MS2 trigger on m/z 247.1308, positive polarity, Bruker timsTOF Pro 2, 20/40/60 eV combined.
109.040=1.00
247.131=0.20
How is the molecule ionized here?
[M+H]+
Neutral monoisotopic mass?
246.1229
Provide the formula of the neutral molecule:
C11H14N6O
Fragment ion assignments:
109.040 C5H5N2O+
Which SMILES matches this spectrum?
Cn1nccc1C(=O)Nc1n[nH]c(C2CCC2)n1
Any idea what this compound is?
N-(5-cyclobutyl-1H-1,2,4-triazol-3-yl)-1-methyl-1H-pyrazole-5-carboxamide
